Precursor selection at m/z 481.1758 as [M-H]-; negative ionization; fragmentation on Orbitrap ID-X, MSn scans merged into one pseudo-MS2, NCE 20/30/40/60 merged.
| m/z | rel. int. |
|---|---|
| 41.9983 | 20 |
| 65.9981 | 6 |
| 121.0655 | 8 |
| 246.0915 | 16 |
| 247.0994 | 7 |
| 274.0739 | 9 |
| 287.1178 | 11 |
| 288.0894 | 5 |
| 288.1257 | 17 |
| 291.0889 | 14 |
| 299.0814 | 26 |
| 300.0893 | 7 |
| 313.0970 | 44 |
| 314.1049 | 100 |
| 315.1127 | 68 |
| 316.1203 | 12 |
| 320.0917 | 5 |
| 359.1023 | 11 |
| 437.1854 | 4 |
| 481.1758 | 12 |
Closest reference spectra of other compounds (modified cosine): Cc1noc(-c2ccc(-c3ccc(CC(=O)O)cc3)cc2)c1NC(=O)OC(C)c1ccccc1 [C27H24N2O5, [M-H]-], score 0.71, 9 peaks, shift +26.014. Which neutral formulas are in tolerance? C29H26N2O5 (-2.3 ppm), C14H27F5N8O3S (-3.4 ppm), C24H29ClF6O (+4.1 ppm); 161 CHNOPSFCl formulas within 5 ppm. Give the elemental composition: C29H26N2O5. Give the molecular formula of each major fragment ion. 359.1023 C21H15N2O4-; 315.1127 C20H15N2O2-; 313.0970 C20H13N2O2-; 299.0814 C19H11N2O2-; 291.0889 C18H13NO3-; 287.1178 C19H15N2O-; 246.0915 C17H12NO-; 41.9983 CNO-. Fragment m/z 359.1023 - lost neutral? C8H10O. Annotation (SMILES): Cc1noc(-c2ccc(-c3ccc(C4(C(=O)O)CC4)cc3)cc2)c1NC(=O)OC(C)c1ccccc1.
